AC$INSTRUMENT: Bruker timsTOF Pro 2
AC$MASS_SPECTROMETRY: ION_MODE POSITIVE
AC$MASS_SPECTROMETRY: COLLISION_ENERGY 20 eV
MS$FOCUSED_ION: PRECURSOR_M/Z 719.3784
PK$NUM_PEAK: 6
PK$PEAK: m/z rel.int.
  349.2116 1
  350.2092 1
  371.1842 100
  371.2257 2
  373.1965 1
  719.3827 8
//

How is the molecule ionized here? [2M+Na]+. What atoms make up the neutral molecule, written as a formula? C21H24N4O. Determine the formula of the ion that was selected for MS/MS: C42H48N8NaO2+. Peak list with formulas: 371.1842 C21H24N4NaO+.
